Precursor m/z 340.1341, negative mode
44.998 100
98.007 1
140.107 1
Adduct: [M+HCOO]-. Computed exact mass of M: 295.1354. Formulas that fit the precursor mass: C14H21N3O2S (+1.5 ppm), C9H16F3N7O (-3.2 ppm), C12H23FNO4P (+3.5 ppm), C12H26NO3PS (-4.1 ppm), C13H26ClNO2S (-4.7 ppm); 13 CHNOPSFCl formulas within 5 ppm. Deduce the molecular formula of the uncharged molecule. C14H21N3O2S. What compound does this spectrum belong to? 1-(3-methyl-1,2-thiazole-4-carbonyl)-N-propylpiperidine-3-carboxamide. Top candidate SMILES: C1(C(=O)NCCC)CCCN(C(=O)c2csnc2C)C1. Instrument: Orbitrap ID-X. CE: NCE 60.
